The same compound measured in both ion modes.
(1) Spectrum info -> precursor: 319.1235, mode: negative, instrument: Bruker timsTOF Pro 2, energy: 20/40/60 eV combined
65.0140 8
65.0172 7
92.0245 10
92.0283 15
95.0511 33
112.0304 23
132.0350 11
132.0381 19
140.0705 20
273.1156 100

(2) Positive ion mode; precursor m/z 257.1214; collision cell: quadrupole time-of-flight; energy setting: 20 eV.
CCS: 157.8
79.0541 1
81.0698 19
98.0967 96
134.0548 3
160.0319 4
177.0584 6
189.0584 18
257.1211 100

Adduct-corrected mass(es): 274.1253 from 319.1235 as [M+HCOO]-, 274.1247 from 257.1214 as [M+H-H2O]+.
Write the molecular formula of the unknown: C11H16F2N4O2. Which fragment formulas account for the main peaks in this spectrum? from the [M+HCOO]- precursor, 273.1156 C11H15F2N4O2-, 140.0705 C7H10NO2-, 132.0381 C4H4F2N3-, 112.0304 C4H3FN3-, 92.0245 C4H2N3-. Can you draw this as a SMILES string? O=C(NCC1CCCC1O)Nc1cnn(C(F)F)c1.
